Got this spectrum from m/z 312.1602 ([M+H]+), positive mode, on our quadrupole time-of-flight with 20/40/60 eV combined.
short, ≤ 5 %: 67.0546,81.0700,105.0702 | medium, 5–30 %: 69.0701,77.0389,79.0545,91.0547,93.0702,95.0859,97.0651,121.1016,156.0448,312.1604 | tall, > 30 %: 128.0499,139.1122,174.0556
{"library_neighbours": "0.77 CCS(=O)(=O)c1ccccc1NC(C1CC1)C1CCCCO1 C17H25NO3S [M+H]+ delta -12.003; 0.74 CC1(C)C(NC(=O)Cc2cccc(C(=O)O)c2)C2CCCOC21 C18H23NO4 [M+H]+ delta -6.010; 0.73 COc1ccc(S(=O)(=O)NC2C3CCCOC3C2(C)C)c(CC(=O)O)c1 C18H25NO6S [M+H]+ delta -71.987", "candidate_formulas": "C10H23FN5O3P (+2.2 ppm), C19H21NO3 (+2.5 ppm), C9H19F2N7O3 (+3.8 ppm), C9H19F6N5 (-5.0 ppm); 27 CHNOPSFCl formulas within 10 ppm", "formula": "C19H21NO3", "fragments": "174.0556 C10H8NO2+; 139.1122 C9H15O+; 128.0499 C9H6N+; 121.1016 C9H13+; 97.0651 C6H9O+; 95.0859 C7H11+; 93.0702 C7H9+; 77.0389 C6H5+", "smiles": "CC1(C)C2OCCCC2C1OC(=O)c1nccc2ccccc12", "name": "8,8-dimethyl-2-oxabicyclo[4.2.0]octan-7-yl isoquinoline-1-carboxylate"}
